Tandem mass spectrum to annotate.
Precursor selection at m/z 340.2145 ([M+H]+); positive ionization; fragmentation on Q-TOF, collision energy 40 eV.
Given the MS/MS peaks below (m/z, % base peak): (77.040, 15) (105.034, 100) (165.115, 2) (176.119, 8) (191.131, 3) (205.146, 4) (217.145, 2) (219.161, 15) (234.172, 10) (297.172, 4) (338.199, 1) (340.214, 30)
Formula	C19H25N5O
Smiles	O=C(c1ccccc1)N1CCCC(c2cc(N3CCNCC3)[nH]n2)C1
